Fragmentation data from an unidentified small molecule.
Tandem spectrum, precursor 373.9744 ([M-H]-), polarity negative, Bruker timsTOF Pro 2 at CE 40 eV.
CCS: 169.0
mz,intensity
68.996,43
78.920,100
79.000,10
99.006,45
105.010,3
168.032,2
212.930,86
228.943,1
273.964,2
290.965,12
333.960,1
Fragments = 212.930 C6H2BrN2O2-, 99.006 C2H2F3O-, 78.920 Br-
Formula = C13H9BrF3N3O2
Rdbe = 9
Groups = amide, pyridine, trifluoromethyl, aryl bromide
Smiles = O=C(Nc1cc(Br)cnc1OCC(F)(F)F)c1ccncc1
